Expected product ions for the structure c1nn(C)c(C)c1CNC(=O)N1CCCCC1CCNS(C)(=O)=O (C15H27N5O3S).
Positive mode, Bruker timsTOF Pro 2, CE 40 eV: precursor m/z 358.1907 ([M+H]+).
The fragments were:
DOMINANT: 97.0768, 109.0769, 155.1187, 233.0963
INTERMEDIATE: 152.0830, 207.1171
MINOR: 112.0767
